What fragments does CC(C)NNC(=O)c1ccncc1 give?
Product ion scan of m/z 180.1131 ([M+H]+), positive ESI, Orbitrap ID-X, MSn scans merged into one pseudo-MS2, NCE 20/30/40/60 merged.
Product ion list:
Mass;relative abundance %;label
42.0339;3;C2H4N+
51.0230;29;
66.0338;5;
78.0338;33;C5H4N+
79.0416;40;C5H5N+
80.0493;9;C5H6N+
93.0447;10;C5H5N2+
106.0287;9;C6H4NO+
107.0365;5;C6H5NO+
109.0520;5;
120.0556;10;C6H6N3+
121.0396;100;C6H5N2O+
123.0552;4;C6H7N2O+
137.0583;14;C6H7N3O+
138.0662;88;C6H8N3O+
180.1134;48;C9H14N3O+
